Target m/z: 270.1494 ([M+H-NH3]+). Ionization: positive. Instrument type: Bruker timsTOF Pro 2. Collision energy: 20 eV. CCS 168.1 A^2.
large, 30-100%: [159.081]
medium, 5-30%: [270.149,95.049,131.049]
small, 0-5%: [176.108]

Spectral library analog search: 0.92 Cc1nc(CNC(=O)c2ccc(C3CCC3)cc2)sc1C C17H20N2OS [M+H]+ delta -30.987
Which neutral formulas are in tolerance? C12H25F3N2S (-1.3 ppm), C8H24FN6O2P (+1.5 ppm), C17H22N2O2 (+1.9 ppm), C14H26ClF3 (+4.1 ppm), C12H22F4N2O (+6.5 ppm); 16 CHNOPSFCl formulas within 10 ppm
Suggest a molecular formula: C17H22N2O2
Structure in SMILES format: c1(C(=O)NC2CCCC2C(N)=O)ccc(C2CCC2)cc1
